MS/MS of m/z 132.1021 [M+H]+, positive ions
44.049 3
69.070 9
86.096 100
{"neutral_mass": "131.0946", "candidate_formulas": "C6H13NO2 (+1.5 ppm)", "formula": "C6H13NO2", "neutral_losses": "CH2O2 (formic acid (or H2O + CO)) to 86.096", "class": "Carboxylic acids and derivatives / Amino acids, peptides, and analogues", "np_class": "Amino acids and Peptides / Small peptides", "smiles": "CCC(C)C(N)C(=O)O", "instrument": "Orbitrap ID-X", "collision_energy": "NCE 20"}
